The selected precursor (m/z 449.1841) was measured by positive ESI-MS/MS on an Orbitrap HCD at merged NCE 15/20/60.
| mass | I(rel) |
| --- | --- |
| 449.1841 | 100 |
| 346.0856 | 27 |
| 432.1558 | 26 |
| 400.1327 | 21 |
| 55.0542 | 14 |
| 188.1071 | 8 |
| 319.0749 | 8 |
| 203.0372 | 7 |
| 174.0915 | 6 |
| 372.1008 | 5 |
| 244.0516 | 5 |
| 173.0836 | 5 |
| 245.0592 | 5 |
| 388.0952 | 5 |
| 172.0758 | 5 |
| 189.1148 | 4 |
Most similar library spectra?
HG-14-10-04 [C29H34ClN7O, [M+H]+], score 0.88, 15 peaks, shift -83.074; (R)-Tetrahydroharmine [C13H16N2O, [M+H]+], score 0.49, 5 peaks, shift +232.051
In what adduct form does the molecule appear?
[M+H]+
Which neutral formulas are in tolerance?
C22H35ClFO2PS (+0.1 ppm), C26H34Cl2S (+2.2 ppm), C24H25ClN6O (-2.3 ppm), C13H27ClF6N6O2 (-4.5 ppm), C22H29F4O3P (-5.0 ppm); 103 CHNOPSFCl formulas within 5 ppm
Provide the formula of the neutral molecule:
C24H25ClN6O
What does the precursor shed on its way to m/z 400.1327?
CH7NO
Rings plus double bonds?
15
Deduced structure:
COc1cc(N2CCC(N)CC2)ccc1Nc1ncc(Cl)c(-c2c[nH]c3ccccc23)n1
